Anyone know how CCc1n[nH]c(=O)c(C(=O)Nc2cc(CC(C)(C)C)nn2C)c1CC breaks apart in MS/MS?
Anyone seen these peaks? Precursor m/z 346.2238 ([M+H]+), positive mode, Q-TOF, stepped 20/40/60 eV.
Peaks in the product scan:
      mass       Int.
    96.056       0.03
    98.072       0.07
   111.080       0.08
   112.087       0.03
   168.151       0.75
   179.083       0.10
   346.225       1.00
CCS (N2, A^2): 191.8
